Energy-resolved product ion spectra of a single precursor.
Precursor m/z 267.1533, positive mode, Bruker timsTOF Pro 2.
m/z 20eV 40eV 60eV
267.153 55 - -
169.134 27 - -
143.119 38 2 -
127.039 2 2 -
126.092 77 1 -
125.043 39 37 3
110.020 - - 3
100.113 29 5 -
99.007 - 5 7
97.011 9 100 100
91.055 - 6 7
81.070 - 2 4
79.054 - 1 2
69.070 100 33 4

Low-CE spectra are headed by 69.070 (C5H9+); high-CE spectra are headed by 97.011 (C5H5S+).
Question: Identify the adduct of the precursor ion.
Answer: [M+H]+
Question: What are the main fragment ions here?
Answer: 169.134 C9H17N2O+, 143.119 C7H15N2O+, 126.092 C7H12NO+, 125.043 C7H9S+, 100.113 C6H14N+, 97.011 C5H5S+, 69.070 C5H9+
Question: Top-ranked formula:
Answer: C14H22N2OS
Question: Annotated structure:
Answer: C1(CN(C)C(=O)NC(C)Cc2ccsc2)CCC1
